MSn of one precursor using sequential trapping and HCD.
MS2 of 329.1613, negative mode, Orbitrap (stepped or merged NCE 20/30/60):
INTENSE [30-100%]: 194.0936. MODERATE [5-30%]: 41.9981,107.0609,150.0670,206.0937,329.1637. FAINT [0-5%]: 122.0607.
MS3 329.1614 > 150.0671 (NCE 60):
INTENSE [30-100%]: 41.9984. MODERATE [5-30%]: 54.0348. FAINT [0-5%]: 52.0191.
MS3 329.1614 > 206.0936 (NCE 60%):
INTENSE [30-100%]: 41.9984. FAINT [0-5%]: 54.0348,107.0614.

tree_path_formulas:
C17H21N4O3- -(C10H13NO2)-> C7H8N3O-
C17H21N4O3- -(C7H9NO)-> C10H12N3O2-
Q: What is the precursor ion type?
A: [M-H]-
Q: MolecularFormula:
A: C17H22N4O3
Q: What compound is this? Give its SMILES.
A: Cc1cc(C)c(CNC(=O)c2n[nH]c3c2CC(C)OC3C)c(=O)[nH]1
